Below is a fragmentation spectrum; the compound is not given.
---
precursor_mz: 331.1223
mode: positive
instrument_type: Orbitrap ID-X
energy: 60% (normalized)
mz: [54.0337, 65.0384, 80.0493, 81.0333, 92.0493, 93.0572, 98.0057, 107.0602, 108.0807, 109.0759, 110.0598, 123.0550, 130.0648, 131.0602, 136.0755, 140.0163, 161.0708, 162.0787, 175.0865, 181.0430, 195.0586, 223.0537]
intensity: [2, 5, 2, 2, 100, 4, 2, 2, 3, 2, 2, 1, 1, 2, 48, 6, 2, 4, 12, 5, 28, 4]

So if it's [M+H]+, the molecule itself is 331.1223 - 1.0073 = 330.1150 Da.
We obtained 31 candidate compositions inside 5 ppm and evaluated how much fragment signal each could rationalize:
C16H18N4O2S -0.1 ppm, 100%
C13H19FN4O3S -3.5 ppm, 100%
C9H15FN10OS +4.6 ppm, 98%
Fragment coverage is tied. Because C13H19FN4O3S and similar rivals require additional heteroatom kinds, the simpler C16H18N4O2S is chosen (-0.1 ppm; RDBE 10).
Peak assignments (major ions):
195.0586 C9H11N2OS+, loss of C7H8N2O
181.0430 C8H9N2OS+, loss of C8H10N2O
175.0865 C10H11N2O+, loss of C6H8N2OS
140.0163 C6H6NOS+, loss of C10H13N3O
92.0493 C6H6N+, loss of C10H13N3O2S
The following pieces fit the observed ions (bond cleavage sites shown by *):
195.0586 *CC1CSc2nc(CC)cc(=O)n21
181.0430 *C1CSc2nc(CC)cc(=O)n21
175.0865 *CC(*)CC(=O)NCc1ccncc1
92.0493 *Cc1ccncc1
Hence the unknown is CCc1cc(=O)n2c(n1)SCC2CC(=O)NCc1ccncc1, corresponding to C16H18N4O2S.
